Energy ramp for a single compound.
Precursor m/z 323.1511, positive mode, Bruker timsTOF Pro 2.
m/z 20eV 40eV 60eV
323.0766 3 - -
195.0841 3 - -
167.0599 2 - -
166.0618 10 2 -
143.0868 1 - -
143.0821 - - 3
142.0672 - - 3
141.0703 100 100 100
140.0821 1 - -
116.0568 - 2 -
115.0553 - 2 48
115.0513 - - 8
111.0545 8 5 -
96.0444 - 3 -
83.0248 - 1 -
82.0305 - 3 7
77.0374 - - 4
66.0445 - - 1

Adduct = [M+H]+
Fragments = 166.0618 C7H8N3O2+; 141.0703 C11H9+
Formula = C18H18N4O2
Smiles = Cc1noc(C2CN(C(=O)NCc3cccc4ccccc34)C2)n1
